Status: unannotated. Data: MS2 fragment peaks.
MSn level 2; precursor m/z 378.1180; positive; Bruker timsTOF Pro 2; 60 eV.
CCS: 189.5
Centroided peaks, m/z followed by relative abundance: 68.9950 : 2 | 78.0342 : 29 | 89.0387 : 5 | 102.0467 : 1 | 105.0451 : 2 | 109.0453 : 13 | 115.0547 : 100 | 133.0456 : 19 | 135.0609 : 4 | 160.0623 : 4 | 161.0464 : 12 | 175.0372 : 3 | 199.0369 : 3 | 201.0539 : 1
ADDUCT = [M+H]+
FORMULA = C17H14F3N5O2
SMILES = Cn1nnc2c(C(=O)NC3(c4ccc(OC(F)(F)F)cc4)CC3)ccnc21
